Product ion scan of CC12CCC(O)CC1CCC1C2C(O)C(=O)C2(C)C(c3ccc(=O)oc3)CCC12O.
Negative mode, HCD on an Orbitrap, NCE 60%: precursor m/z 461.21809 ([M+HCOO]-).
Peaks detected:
strong (>30%): 44.99775
medium (5-30%): 277.14368
weak (<5%): 335.19971 397.20401
